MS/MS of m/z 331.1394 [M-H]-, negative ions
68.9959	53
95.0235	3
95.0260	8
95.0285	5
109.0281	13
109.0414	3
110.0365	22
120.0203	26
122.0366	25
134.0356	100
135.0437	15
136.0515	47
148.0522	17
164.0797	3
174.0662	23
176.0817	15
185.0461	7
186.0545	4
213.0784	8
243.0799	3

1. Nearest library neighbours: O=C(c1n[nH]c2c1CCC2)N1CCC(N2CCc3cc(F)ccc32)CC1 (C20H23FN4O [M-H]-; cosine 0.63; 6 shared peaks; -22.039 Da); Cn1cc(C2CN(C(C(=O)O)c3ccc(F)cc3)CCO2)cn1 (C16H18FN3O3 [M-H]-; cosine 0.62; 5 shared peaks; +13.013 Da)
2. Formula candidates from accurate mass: C17H21FN4S (-1.3 ppm), C14H19F3N4O2 (+2.0 ppm), C9H20ClF3N8 (+4.6 ppm), C13H25N4O2PS (+9.3 ppm); 50 CHNOPSFCl formulas within 10 ppm
3. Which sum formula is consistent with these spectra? C14H19F3N4O2
4. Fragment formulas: 136.0515 C6H6N3O-; 134.0356 C6H4N3O-; 122.0366 C5H4N3O-; 120.0203 C5H2N3O-; 68.9959 CF3-
5. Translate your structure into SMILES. CCOc1cncc(N2CCCC(C(=O)NCC(F)(F)F)C2)n1
6. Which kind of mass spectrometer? Bruker timsTOF Pro 2
7. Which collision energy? 60 eV
8. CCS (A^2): 178.3
